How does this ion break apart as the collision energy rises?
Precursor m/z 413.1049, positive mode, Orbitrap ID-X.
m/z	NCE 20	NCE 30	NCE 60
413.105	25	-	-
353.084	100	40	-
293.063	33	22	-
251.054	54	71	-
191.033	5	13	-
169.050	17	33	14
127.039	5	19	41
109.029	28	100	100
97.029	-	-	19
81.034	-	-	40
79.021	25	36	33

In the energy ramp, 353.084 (C14H18NaO9+) starts as the base peak and 109.029 (C6H5O2+) ends as it.
{"adduct": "[M+Na]+", "fragments": "353.084 C14H18NaO9+, 293.063 C12H14NaO7+, 169.050 C8H9O4+, 127.039 C6H7O3+, 109.029 C6H5O2+, 97.029 C5H5O2+, 81.034 C5H5O+", "formula": "C16H22O11", "class": "Organic acids and derivatives / Carboxylic acids and derivatives", "np_class": "Carbohydrates; Saccharides", "smiles": "CC(=O)OCC1OC(OC(C)=O)C(OC(C)=O)C(OC(C)=O)C1OC(C)=O", "name": "beta-D-Glucose pentaacetate"}
